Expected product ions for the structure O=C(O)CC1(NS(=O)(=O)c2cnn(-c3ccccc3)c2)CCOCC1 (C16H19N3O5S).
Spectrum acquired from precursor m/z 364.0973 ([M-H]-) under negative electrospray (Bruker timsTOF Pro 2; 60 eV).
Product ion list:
# m/z (Th)	abundance
155.005	22
148.041	33
147.057	29
143.061	1000
141.044	159
117.044	24
116.055	40
116.052	26
92.050	233
91.042	30
77.965	336
Collision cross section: 179.3
